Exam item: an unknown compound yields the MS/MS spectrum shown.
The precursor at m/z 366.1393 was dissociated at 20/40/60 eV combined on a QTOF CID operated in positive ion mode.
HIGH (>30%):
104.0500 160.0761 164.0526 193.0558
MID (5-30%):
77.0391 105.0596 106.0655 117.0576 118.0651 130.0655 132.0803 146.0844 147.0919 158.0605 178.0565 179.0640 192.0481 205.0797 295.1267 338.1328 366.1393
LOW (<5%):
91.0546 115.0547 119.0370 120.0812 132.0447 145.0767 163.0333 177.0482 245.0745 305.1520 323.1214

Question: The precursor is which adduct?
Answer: [M+H]+
Question: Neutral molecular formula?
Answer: C19H19N5OS
Question: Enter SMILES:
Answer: Cc1cc(C)cc(-n2nnnc2SC2CCN(c3ccccc3)C2=O)c1
